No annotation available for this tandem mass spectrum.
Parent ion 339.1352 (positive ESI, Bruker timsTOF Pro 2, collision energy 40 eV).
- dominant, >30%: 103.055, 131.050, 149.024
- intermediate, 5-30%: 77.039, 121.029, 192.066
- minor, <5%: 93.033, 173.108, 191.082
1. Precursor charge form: [M+H]+
2. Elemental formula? C19H18N2O4
3. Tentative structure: C1C(=O)NCCN(C(=O)c2ccc(C(=O)O)cc2)C1c1ccccc1
